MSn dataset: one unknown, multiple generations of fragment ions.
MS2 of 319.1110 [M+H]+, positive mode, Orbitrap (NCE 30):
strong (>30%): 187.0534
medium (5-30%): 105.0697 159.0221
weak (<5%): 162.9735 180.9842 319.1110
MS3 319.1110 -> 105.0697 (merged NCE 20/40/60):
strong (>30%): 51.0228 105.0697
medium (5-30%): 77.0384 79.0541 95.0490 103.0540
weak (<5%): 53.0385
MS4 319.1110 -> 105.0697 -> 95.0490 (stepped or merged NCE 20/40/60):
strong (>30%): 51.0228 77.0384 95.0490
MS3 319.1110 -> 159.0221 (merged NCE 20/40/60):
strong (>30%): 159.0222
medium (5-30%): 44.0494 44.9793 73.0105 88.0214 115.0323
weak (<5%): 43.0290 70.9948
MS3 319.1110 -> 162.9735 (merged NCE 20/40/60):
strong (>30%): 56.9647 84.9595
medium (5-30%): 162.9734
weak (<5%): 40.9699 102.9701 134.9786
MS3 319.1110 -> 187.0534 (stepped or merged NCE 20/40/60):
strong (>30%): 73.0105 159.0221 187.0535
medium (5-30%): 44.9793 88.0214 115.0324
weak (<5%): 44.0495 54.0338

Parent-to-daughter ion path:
C16H19N2O3S+ -(C8H10N2O3S)-> C8H9+
C16H19N2O3S+ -(C11H12O)-> C5H7N2O2S+
C16H19N2O3S+ -(C9H18NO)-> C7HNO2S+
C16H19N2O3S+ -(C9H8O)-> C7H11N2O2S+
Q: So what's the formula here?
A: C16H18N2O3S
Q: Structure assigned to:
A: ethyl 4-methyl-2-[(3-phenylpropanoyl)amino]-1,3-thiazole-5-carboxylate
Q: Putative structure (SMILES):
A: CCOC(=O)c1sc(NC(=O)CCc2ccccc2)nc1C
